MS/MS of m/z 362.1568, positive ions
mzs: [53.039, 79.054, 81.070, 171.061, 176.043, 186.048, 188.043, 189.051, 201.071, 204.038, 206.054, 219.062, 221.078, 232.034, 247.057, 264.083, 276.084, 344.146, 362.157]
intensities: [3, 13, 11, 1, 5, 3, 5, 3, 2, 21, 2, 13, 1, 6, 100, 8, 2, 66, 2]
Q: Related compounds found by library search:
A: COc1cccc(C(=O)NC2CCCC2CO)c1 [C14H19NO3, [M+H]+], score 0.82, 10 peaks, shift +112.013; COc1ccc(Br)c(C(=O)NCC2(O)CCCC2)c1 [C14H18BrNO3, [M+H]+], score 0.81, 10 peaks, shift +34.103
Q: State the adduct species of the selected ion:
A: [M+H]+
Q: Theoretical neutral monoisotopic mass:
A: 361.1489
Q: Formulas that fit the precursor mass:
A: C13H27ClF2N3O2P (-0.6 ppm), C23H23NOS (-1.4 ppm), C20H21F2NO3 (+1.6 ppm), C13H29FNO5PS (+2.0 ppm), C17H28ClNO3S (+4.7 ppm); 36 CHNOPSFCl formulas within 5 ppm
Q: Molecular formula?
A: C20H21F2NO3
Q: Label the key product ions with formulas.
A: 344.146 C20H20F2NO2+; 264.083 C14H12F2NO2+; 247.057 C14H9F2O2+; 232.034 C13H6F2O2+; 219.062 C13H9F2O+; 204.038 C12H6F2O+; 81.070 C6H9+; 79.054 C6H7+
Q: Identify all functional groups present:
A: amide, alcohol, methoxy, benzene ring, aryl fluoride
Q: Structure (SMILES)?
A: COc1ccc(-c2ccc(C(=O)NCCC3(O)CCC3)c(F)c2)c(F)c1
Q: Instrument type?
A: Orbitrap ID-X
Q: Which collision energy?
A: NCE 15/20/60 merged
